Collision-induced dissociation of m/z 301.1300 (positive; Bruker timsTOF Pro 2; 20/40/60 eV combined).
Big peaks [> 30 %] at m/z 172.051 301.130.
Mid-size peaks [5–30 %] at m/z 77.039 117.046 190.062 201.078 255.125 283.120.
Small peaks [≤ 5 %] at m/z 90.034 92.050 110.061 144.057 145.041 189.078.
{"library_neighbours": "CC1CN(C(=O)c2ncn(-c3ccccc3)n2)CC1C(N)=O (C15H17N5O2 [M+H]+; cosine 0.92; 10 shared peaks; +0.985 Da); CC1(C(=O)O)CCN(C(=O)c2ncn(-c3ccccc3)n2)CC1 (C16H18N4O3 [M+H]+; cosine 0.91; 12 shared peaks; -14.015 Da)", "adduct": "[M+H]+", "neutral_mass": "300.1222", "candidate_formulas": "C15H16N4O3 (+1.6 ppm), C12H23ClF2N2S (-3.8 ppm), C9H18F2N4O5 (-6.0 ppm), C13H13FN8 (-6.7 ppm), C10H22FN2O5P (-7.7 ppm); 37 CHNOPSFCl formulas within 10 ppm", "formula": "C15H16N4O3", "diagnostic_ions": "77.039 = phenyl", "groups": "carboxylic acid, amide, benzene ring, piperidine", "smiles": "O=C(O)C1CCN(C(=O)c2ncn(-c3ccccc3)n2)CC1"}
